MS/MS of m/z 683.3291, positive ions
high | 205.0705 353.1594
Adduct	[2M+Na]+
Formula	C17H22N4O3
Instrument	Bruker timsTOF Pro 2
Collision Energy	40 eV
Ccs	263.1
